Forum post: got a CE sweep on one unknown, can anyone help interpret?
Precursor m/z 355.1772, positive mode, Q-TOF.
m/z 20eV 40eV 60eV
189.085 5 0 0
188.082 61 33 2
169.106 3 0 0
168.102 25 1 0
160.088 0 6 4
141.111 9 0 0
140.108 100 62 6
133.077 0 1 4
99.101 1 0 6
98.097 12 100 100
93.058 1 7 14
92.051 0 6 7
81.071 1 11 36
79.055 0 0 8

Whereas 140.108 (C8H14NO+) is the most intense fragment under gentle conditions, 98.097 (C6H12N+) prevails under harsh ones.
- Note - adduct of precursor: [M+H]+
- What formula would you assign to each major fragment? 188.082 C10H10N3O+, 168.102 C9H14NO2+, 140.108 C8H14NO+, 98.097 C6H12N+, 93.058 C6H7N+, 81.071 C6H9+
- What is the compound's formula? C19H22N4O3
- Write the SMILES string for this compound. c1cc(NC(=O)C(NC(C)=O)C2CCCC2)ccc1Oc1cnccn1
